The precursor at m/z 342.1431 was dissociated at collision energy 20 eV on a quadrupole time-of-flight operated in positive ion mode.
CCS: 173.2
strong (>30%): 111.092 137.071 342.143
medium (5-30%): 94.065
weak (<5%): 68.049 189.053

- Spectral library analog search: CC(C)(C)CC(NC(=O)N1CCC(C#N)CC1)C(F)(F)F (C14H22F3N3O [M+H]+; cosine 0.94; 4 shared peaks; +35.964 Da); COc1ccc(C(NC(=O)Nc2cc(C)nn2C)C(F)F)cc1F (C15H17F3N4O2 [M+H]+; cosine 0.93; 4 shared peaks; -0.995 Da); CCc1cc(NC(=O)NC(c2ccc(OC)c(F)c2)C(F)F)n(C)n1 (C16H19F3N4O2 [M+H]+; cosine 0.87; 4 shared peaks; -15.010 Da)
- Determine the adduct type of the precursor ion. [M+H]+
- Neutral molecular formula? C16H18F3N3O2
- Give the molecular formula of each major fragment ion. 189.053 C9H8F3O+, 137.071 C7H9N2O+, 111.092 C6H11N2+, 94.065 C6H8N+
- Double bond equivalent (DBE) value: 8
- Putative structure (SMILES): N#CC1CCN(C(=O)NCCc2ccc(OC(F)(F)F)cc2)CC1
